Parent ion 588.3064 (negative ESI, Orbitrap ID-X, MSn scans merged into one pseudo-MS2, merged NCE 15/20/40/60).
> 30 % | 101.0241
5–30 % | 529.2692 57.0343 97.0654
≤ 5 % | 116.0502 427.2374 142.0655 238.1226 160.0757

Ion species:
[M-H]-
What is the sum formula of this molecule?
C34H43N3O6
Which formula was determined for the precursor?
C34H42N3O6-
Which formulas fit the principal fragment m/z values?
529.2692 C32H37N2O5-; 427.2374 C28H31N2O2-; 142.0655 C10H8N-; 116.0502 C8H6N-; 97.0654 C6H9O-
What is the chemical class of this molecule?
Indoles
Structural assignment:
CC(=O)NC1CC(=O)C23C(=O)NC(Cc4c[nH]c5ccccc45)C2C(C)=C(C)C(O)C3C=CCC(C)C=C(C)C(O)C1O
